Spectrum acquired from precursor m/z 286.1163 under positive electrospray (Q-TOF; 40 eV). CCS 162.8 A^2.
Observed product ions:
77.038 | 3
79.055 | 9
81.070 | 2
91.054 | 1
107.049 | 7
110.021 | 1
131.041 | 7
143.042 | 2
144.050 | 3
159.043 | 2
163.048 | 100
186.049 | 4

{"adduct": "[M+H-NH3]+", "formula": "C13H17F3N4O", "smiles": "O=C(NCc1cc(C(F)(F)F)nn1C)C1CC(N)C2CC12"}
